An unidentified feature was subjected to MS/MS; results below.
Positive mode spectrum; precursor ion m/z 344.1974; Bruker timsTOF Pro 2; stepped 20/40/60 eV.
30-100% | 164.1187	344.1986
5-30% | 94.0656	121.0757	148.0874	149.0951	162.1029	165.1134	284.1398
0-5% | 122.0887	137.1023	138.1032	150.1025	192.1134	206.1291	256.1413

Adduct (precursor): [M+H]+. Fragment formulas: 284.1398 C16H18N3O2+; 164.1187 C9H14N3+; 149.0951 C10H13O+. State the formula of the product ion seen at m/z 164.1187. C9H14N3+. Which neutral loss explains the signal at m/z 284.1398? C3H8O. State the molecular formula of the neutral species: C19H25N3O3. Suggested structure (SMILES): CCc1cc(C)nc(N2CCOC(c3ccc(OC)c(OC)c3)C2)n1.
